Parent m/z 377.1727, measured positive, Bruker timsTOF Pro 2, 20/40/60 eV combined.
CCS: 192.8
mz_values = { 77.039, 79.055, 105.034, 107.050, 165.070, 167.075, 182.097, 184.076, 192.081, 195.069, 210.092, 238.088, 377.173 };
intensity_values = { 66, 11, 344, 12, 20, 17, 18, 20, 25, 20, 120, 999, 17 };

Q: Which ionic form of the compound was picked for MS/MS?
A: [M+H]+
Q: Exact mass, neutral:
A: 376.1648
Q: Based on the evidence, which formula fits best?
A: C20H20N6O2
Q: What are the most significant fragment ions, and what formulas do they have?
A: 238.088 C15H12NO2+, 210.092 C14H12NO+, 105.034 C7H5O+, 77.039 C6H5+
Q: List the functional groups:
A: amide; benzene ring
Q: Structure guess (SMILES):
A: Cc1ccc(C(=O)NCc2nnnn2C2CC2)cc1NC(=O)c1ccccc1
